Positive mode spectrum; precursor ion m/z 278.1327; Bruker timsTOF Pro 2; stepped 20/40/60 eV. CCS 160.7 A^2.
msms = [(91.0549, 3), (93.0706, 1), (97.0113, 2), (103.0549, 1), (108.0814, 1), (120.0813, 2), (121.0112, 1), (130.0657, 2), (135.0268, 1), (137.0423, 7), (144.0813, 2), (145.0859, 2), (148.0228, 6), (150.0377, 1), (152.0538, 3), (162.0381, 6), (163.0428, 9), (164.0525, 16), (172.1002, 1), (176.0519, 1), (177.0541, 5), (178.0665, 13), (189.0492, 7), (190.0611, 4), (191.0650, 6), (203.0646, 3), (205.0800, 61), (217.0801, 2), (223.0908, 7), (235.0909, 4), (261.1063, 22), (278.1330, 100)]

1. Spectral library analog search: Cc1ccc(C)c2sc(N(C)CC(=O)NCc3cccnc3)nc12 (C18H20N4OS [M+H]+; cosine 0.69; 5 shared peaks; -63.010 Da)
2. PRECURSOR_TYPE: [M+H]+
3. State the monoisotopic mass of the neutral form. 277.1249
4. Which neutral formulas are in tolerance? C14H19N3OS (+1.9 ppm), C11H17F6N (-4.0 ppm), C11H17F2N3O3 (+5.9 ppm); 21 CHNOPSFCl formulas within 10 ppm
5. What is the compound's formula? C14H19N3OS
6. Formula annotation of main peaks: 261.1063 C14H17N2OS+, 223.0908 C11H15N2OS+, 205.0800 C11H13N2S+, 189.0492 C10H9N2S+, 164.0525 C9H10NS+
7. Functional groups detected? primary amine; benzene ring; morpholine; thiazole
8. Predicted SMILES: Cc1cc(C)c2nc(N3CCOC(CN)C3)sc2c1
